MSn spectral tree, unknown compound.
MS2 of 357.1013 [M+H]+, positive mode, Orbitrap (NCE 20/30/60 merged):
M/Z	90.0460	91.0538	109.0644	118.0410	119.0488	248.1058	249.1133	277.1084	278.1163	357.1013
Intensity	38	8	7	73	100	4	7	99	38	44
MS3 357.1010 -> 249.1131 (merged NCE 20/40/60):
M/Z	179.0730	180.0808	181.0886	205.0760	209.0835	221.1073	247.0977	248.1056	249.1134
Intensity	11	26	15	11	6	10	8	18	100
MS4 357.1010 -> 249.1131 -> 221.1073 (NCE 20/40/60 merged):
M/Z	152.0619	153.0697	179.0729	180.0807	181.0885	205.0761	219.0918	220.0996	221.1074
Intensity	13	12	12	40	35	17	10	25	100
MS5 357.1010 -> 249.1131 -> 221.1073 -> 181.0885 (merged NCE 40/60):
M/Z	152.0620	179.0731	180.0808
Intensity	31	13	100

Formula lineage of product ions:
C17H17N4O3S+ -(C2H4O3S)-> C15H13N4+ -(N2)-> C15H13N2+ -(C2H2N)-> C13H11N+
Question: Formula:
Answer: C17H16N4O3S
Question: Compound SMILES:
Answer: CS(=O)(=O)Cc1ccc(C(=O)Nc2cccc(-c3ncn[nH]3)c2)cc1
